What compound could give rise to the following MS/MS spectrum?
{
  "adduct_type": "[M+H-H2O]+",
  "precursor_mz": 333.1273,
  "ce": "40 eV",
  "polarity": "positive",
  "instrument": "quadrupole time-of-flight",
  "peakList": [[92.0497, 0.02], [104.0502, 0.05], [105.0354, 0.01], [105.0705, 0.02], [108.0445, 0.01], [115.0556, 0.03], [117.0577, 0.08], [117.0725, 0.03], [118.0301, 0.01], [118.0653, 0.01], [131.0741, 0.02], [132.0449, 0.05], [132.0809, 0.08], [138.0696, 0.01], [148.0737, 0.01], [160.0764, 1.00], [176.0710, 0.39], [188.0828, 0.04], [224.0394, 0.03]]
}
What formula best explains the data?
C17H22N2O4S
Structure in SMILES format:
O=C1CCCN1c1ccc(S(=O)(=O)N2CCC(O)(C3CC3)C2)cc1
